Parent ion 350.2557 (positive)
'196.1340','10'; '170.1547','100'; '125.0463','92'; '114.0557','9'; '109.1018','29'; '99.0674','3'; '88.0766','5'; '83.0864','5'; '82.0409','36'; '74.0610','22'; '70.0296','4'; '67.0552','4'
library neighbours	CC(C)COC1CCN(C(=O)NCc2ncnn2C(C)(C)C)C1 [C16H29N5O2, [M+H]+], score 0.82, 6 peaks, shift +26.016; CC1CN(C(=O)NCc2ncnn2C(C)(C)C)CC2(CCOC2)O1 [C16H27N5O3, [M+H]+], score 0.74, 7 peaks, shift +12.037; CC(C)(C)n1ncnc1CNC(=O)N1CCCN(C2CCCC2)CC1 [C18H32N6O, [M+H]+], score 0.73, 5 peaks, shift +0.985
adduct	[M+H]+
candidate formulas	C18H31N5O2 (+1.9 ppm), C13H32ClN9 (+4.3 ppm), C17H35NO6 (+5.7 ppm), C23H31N3 (-9.7 ppm); 12 CHNOPSFCl formulas within 10 ppm
formula	C18H31N5O2
precursor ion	C18H32N5O2+
smiles	CC(C)(C)n1ncnc1CNC(=O)N1CCOC(C2CCCCC2)C1
name	N-[(1-tert-butyl-1H-1,2,4-triazol-5-yl)methyl]-2-cyclohexylmorpholine-4-carboxamide
instrument	Bruker timsTOF Pro 2
collision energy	40 eV
ccs	196.0
